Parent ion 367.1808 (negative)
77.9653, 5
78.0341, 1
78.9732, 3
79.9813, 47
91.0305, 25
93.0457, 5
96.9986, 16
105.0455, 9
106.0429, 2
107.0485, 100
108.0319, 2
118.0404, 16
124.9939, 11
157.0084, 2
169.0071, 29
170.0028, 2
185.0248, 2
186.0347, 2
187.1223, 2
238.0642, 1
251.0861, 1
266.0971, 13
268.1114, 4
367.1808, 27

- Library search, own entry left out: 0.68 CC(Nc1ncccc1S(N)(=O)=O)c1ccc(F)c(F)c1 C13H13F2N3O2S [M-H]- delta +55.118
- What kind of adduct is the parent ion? [M-H]-
- What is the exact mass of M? 368.1882
- what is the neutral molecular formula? C17H28N4O3S
- Main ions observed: 266.0971 C12H16N3O2S-, 169.0071 C6H5N2O2S-, 107.0485 C7H7O-, 105.0455 C6H5N2-, 93.0457 C5H5N2-, 91.0305 C5H3N2-, 79.9813 H2NO2S-, 77.9653 NO2S-
- Identify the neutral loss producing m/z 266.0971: C5H11NO
- Double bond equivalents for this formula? 6
- Enter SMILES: c1ccnc(NCC2(CN3CCOCC3)CCCCC2)c1S(N)(=O)=O
- MS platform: Bruker timsTOF Pro 2
- Collision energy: 60 eV
- CCS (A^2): 187.0
